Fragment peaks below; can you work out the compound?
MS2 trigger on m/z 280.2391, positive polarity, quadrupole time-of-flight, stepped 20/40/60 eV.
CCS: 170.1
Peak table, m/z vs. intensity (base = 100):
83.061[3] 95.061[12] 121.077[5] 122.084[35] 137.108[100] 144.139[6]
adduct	[M+H]+
formula	C16H29N3O
smiles	C(NCC1CCOC1C(C)C)c1c[nH]nc1C(C)(C)C
